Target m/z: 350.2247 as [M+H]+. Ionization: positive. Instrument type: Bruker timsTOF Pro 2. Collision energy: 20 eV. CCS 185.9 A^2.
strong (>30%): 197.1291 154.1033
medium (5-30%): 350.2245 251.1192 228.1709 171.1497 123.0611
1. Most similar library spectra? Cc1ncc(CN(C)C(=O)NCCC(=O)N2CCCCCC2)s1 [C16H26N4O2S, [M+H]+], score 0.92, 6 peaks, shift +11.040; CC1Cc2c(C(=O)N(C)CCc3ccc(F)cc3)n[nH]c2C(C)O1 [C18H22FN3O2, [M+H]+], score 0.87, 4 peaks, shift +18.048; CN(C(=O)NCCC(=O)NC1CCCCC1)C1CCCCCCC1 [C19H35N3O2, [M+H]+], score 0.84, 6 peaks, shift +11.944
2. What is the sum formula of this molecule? C19H28FN3O2
3. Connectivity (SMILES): CC(c1ccccc1F)N(C)C(=O)NCCC(=O)N1CCCCCC1
